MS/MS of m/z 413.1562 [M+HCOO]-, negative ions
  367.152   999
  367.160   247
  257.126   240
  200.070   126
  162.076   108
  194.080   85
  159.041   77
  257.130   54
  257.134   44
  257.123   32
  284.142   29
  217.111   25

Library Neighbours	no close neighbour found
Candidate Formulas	C16H19F3N6O (+2.0 ppm), C13H28N4O4S2 (+7.6 ppm), C12H24N4O9 (+10.0 ppm); 79 CHNOPSFCl formulas within 10 ppm
Formula	C16H19F3N6O
Neutral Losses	CH2O2 (formic acid from the adduct) to 367.152
Smiles	Cc1cc(C(F)(F)F)ccc1CN1CCN(C(=O)Cn2cnnn2)CC1
Instrument	Bruker timsTOF Pro 2
Collision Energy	20/40/60 eV combined
Ccs	197.3
